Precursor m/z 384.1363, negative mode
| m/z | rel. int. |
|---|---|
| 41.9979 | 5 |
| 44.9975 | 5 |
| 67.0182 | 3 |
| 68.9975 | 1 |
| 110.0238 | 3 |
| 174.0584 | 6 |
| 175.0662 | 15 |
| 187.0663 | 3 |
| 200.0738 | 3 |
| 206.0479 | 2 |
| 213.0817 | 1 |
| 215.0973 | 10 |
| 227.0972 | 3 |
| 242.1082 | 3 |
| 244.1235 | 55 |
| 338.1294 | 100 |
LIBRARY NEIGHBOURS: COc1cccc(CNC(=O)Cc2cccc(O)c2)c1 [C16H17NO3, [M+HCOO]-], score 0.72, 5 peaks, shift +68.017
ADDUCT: [M+HCOO]-
FORMULA: C19H18FN3O2
FRAGMENTS: 338.1294 C19H17FN3O2-, 41.9979 CNO-
NEUTRAL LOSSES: CH2O2 (formic acid from the adduct) to 338.1294
DIAGNOSTIC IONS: 41.9979 = cyanate
SMILES: O=C(c1ccoc1)N1CCCC(c2cc(-c3ccc(F)cc3)n[nH]2)C1
NAME: 3-[3-(4-FLUOROPHENYL)-1H-PYRAZOL-5-YL]-1-(FURAN-3-CARBONYL)PIPERIDINE
INSTRUMENT: Orbitrap ID-X
COLLISION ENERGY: stepped or merged NCE 15/20/60
